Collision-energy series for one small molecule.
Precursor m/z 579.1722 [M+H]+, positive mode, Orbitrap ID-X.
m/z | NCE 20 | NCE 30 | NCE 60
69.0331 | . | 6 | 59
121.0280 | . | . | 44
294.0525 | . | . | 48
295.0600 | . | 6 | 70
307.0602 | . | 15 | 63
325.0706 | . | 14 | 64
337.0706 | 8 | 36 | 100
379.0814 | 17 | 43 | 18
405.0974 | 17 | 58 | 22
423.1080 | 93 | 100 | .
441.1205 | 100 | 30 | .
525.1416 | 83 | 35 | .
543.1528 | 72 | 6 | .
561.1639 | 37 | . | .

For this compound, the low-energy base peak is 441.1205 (C23H21O9+) and the high-energy base peak is 337.0706 (C19H13O6+).
{"formula": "C27H30O14", "np_class": "Shikimates and Phenylpropanoids / Flavonoids", "smiles": "CC1OC(c2c(O)c(C3OC(CO)C(O)C(O)C3O)c3oc(-c4ccc(O)cc4)cc(=O)c3c2O)C(O)C(O)C1O", "name": "Isoviolanthin", "main_family": "Marattiaceae"}
